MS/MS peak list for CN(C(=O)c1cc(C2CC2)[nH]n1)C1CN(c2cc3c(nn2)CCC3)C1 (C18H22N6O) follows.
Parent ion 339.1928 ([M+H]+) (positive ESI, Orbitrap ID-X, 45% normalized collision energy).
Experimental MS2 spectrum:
148.0869  34 = C8H10N3+
153.0658  45
161.0709  21 = C9H9N2O+
174.1026  999 = C10H12N3+
204.1133  59 = C11H14N3O+
205.1449  96 = C11H17N4+
339.1927  49 = C18H23N6O+
